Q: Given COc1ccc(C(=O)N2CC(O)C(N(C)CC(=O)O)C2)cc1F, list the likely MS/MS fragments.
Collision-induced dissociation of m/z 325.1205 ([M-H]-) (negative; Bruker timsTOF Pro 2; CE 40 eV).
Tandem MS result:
84.009: 23, 110.018: 51, 111.025: 32, 125.041: 87, 138.012: 64, 166.031: 18, 167.038: 33, 178.031: 18,
182.062: 18, 195.034: 42, 210.058: 100, 233.072: 14
